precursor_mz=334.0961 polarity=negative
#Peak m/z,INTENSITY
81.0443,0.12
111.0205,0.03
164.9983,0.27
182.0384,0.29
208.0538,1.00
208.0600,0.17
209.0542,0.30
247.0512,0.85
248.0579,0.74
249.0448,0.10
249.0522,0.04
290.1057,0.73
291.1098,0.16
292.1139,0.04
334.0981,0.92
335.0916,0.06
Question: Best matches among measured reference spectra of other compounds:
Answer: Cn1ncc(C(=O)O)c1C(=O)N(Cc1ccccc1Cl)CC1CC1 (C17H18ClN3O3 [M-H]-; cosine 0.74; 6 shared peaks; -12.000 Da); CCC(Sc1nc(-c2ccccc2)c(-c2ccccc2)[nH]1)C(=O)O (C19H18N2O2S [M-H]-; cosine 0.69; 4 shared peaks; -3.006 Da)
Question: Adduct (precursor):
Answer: [M-H]-
Question: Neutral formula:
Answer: C16H18ClN3O3
Question: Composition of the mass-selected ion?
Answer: C16H17ClN3O3-
Question: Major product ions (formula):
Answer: 290.1057 C15H17ClN3O-; 248.0579 C12H11ClN3O-; 208.0538 C11H11ClNO-
Question: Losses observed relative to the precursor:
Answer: CO2 (carbon dioxide) to 290.1057
Question: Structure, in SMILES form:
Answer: CC(C)N(Cc1cccc(Cl)c1)C(=O)Cn1cc(C(=O)O)cn1
Question: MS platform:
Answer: Bruker timsTOF Pro 2
Question: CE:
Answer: stepped 20/40/60 eV
Question: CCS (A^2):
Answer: 196.8
